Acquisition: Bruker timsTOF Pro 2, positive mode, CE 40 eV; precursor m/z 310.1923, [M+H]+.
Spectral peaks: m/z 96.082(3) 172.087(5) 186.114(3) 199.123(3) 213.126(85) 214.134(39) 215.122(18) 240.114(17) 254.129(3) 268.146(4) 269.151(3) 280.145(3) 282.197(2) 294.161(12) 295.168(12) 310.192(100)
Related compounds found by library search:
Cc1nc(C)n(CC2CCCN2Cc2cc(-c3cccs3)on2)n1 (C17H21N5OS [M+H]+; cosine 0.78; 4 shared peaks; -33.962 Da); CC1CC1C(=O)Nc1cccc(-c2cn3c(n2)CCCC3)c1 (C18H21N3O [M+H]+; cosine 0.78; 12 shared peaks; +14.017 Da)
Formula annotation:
C19H23N3O
Which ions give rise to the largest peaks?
294.161 C18H20N3O+, 240.114 C14H14N3O+, 214.134 C13H16N3+
Which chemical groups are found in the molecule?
amide; benzene ring; imidazole
SMILES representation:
CC1(C)CC1C(=O)Nc1ccc(-c2ncc3n2CCCC3)cc1
Putative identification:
(1S)-N-(4-{5H,6H,7H,8H-imidazo[1,5-a]pyridin-3-yl}phenyl)-2,2-dimethylcyclopropane-1-carboxamide
